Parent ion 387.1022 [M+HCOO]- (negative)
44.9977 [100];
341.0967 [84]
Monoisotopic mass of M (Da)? 342.1038. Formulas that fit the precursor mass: C18H18N2O3S (+0.5 ppm), C26H14O (-1.4 ppm), C21H14F4 (+2.4 ppm), C15H19FN2O4S (-2.8 ppm), C9H18F4N2O7 (-3.0 ppm); 44 CHNOPSFCl formulas within 5 ppm. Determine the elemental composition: C18H18N2O3S. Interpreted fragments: 341.0967 C18H17N2O3S-. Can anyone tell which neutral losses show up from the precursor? CH2O2 (formic acid from the adduct) to 341.0967. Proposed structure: COc1ccc(C(C)NC(=O)c2ccc3ncsc3c2)cc1OC. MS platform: Orbitrap ID-X. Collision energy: 20% (normalized).
